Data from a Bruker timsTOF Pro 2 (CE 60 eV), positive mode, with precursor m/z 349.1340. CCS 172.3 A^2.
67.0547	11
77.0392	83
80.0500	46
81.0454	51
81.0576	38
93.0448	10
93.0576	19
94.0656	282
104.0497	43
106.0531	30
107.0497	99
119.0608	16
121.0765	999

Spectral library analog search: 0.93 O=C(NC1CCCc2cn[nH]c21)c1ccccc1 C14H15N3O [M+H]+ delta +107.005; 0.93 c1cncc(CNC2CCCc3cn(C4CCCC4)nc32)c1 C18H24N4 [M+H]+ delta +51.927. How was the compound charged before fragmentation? [M+H]+. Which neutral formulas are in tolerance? C16H20N4O3S (+3.2 ppm), C11H26FN2O5PS (-4.8 ppm), C13H24ClF3N2OS (+5.0 ppm); 86 CHNOPSFCl formulas within 10 ppm. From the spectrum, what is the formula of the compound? C16H20N4O3S. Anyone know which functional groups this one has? sulfone, urea, benzene ring, pyrazole. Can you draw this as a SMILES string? CS(=O)(=O)c1ccc(CNC(=O)NC2CCCc3cn[nH]c32)cc1.
